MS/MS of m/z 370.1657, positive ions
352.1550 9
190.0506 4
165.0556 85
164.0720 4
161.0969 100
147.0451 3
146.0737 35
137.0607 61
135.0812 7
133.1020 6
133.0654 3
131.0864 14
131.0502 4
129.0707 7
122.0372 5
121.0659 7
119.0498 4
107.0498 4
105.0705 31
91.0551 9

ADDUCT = [M+H]+
NEUTRAL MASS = 369.1576
CANDIDATE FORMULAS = C21H23NO5 (+2.2 ppm), C19H20FN5O2 (-4.5 ppm), C21H24ClN3O (-6.4 ppm), C12H22F3N7OS (+6.9 ppm); 66 CHNOPSFCl formulas within 10 ppm
FORMULA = C21H23NO5
PRECURSOR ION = C21H24NO5+
GROUPS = carboxylic acid, amide, methoxy, benzene ring
SMILES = COc1cc(C2(C(=O)NCc3ccc(C(=O)O)c(OC)c3)CC2)ccc1C
INSTRUMENT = Bruker timsTOF Pro 2
COLLISION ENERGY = 40 eV
CCS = 197.5
